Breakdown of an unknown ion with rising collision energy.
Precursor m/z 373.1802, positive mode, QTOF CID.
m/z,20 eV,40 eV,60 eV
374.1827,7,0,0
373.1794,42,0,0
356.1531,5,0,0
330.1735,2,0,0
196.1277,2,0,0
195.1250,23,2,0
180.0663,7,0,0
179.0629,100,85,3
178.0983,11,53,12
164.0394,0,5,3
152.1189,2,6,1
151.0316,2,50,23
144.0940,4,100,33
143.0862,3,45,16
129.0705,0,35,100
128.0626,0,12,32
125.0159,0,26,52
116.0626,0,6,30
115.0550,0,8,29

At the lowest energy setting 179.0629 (C11H12Cl+) is the base peak; at the highest, 129.0705 (C10H9+) is.
{"adduct": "[M+H]+", "fragments": "179.0629 C11H12Cl+, 178.0983 C9H12N3O+, 151.0316 C9H8Cl+, 144.0940 C11H12+, 143.0862 C11H11+, 129.0705 C10H9+, 128.0626 C10H8+, 125.0159 C7H6Cl+", "formula": "C20H25ClN4O", "smiles": "CC1CC1C(NC(=O)N1CCCC(c2ncc[nH]2)C1)c1ccc(Cl)cc1"}
